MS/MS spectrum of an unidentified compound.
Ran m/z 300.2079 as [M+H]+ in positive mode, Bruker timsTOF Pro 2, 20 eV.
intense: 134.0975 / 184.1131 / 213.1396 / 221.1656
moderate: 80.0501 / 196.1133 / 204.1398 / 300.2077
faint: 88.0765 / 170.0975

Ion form [M+H]+; neutral M computed as 300.2079 - 1.0073 = 299.2006.
Filtering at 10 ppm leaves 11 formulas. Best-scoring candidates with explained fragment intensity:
C18H25N3O +2.9 ppm, 100%
C8H23F2N9O +4.2 ppm, 91%
C11H22FN9 +8.0 ppm, 90%
best_formula=C18H25N3O ppm_error=+2.9 rdbe=8
Working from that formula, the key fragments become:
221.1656 C13H21N2O+, loss of C5H5N
213.1396 C14H17N2+, loss of morpholine (C4H9NO)
204.1398 C13H18NO+, loss of C5H8N2
184.1131 C13H14N+, loss of C5H12N2O
134.0975 C9H12N+, loss of C9H14N2O
Match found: C18H25N3O / Cc1cccc(C(CNCc2cc[nH]c2)N2CCOCC2)c1
